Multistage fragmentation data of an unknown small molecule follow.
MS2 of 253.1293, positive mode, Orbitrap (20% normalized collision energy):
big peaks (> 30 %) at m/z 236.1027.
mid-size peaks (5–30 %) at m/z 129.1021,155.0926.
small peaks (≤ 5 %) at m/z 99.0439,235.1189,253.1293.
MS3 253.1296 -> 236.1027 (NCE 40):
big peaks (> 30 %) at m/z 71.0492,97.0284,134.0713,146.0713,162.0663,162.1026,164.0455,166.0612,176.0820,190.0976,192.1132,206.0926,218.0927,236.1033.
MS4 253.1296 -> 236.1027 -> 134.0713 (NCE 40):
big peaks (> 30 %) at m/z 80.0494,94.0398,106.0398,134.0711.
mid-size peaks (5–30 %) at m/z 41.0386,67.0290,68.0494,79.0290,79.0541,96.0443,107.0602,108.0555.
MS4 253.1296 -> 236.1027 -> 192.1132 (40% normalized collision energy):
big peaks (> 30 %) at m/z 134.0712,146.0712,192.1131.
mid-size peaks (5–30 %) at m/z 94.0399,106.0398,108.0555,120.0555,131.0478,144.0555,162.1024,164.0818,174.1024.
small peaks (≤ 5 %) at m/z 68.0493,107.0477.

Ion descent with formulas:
C11H17N4O3+ -(H3N)-> C11H14N3O3+ -(C4H6O3)-> C7H8N3+
C11H17N4O3+ -(H3N)-> C11H14N3O3+ -(CO2)-> C10H14N3O+
1. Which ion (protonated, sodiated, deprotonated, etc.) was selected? [M+H]+
2. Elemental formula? C11H16N4O3
3. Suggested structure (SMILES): CCn1cc(NC(=O)C2CCOC2)c(C(N)=O)n1
